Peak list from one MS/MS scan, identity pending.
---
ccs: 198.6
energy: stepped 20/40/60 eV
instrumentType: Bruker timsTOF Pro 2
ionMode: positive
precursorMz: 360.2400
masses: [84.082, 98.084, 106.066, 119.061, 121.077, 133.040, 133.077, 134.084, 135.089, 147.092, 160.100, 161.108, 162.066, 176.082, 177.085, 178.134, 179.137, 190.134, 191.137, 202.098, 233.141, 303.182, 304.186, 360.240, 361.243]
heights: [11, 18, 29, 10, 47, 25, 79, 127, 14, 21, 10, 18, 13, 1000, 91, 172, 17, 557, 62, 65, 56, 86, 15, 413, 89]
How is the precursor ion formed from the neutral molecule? [M+H]+
What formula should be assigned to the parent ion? C19H30N5O2+
Loss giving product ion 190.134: C8H14N2O2
Chemical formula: C19H29N5O2
What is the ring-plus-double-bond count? 8
Detected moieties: tertiary amine; aniline nitrogen; urea; pyridine; piperazine; pyrrolidine
Report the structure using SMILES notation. CN1CCN(c2ccc(CNC(=O)N3CCC4(CCOC4)C3)cn2)CC1
